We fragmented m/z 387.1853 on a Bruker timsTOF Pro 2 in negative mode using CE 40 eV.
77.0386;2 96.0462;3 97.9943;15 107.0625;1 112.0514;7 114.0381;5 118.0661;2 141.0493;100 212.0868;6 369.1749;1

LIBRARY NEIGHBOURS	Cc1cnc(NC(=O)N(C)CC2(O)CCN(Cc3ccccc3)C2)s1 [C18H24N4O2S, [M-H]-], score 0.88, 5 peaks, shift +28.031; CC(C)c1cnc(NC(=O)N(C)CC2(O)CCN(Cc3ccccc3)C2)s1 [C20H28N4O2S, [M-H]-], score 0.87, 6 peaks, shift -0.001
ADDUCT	[M-H]-
FORMULA	C20H28N4O2S
FRAGMENTS	212.0868 C9H14N3OS-; 141.0493 C6H9N2S-; 114.0381 C5H8NS-; 97.9943 C3H2N2S-
SMILES	CCCc1cnc(NC(=O)N(C)CC2(O)CCN(Cc3ccccc3)C2)s1
